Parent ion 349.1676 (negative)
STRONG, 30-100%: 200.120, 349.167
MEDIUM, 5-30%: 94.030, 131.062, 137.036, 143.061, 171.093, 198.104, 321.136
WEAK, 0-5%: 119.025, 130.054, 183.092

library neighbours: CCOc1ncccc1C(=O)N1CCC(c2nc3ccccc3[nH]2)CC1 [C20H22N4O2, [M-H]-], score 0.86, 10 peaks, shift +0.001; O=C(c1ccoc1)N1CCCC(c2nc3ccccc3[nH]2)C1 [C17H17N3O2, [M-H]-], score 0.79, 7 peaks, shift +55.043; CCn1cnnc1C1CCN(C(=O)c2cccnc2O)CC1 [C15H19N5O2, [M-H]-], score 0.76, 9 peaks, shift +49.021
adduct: [M-H]-
neutral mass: 350.1743
formula: C20H22N4O2
fragments: 321.136 C18H17N4O2-, 200.120 C12H14N3-, 198.104 C12H12N3-, 171.093 C11H11N2-, 143.061 C9H7N2-, 137.036 C6H5N2O2-, 131.062 C8H7N2-, 94.030 C5H4NO-
smiles: CCOc1ncccc1C(=O)N1CCCC(c2nc3ccccc3[nH]2)C1
instrument: Bruker timsTOF Pro 2
collision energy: stepped 20/40/60 eV
ccs: 186.7
